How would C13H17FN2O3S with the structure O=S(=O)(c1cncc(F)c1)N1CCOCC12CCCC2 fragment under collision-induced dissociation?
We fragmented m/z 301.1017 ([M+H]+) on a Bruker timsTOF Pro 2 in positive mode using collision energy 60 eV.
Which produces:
96.0249 (100) [C5H3FN+] / 97.0327 (87) / 76.0188 (37) / 111.0484 (16) / 79.0549 (15) / 81.0707 (9) [C6H9+] / 85.0328 (9) / 70.0218 (6) / 112.0462 (6) / 77.0392 (5) / 75.0111 (5) / 114.0356 (5)
